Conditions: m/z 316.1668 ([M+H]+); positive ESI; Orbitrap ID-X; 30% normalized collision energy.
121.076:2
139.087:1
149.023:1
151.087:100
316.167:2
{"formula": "C17H21N3O3", "fragments": "151.087 C8H11N2O+", "smiles": "Cc1ccccc1OCC(=O)NCc1nn(C)c2c1COCC2"}
